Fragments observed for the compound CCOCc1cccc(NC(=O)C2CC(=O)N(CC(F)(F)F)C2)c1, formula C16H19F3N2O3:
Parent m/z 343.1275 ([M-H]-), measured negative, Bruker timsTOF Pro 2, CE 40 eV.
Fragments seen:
>30%: 150.0923	204.1029	232.0984. 5-30%: 106.0670	112.0206	140.0154	160.0214	180.0267.
Collision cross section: 184.4
